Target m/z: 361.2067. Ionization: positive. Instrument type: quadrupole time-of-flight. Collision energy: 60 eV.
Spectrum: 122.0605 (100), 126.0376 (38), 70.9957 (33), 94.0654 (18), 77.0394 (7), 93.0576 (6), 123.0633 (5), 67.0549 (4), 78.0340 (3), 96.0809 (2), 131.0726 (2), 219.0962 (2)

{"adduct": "[M+H]+", "precursor_ion": "C19H29N4OS+", "formula": "C19H28N4OS", "rdbe": "8", "name": "N-({1-[(2-ethyl-1,3-thiazol-4-yl)methyl]piperidin-4-yl}methyl)-1,3-dimethyl-1H-pyrrole-2-carboxamide", "smiles": "C(C)c1nc(CN2CCC(CNC(=O)c3c(C)ccn3C)CC2)cs1"}
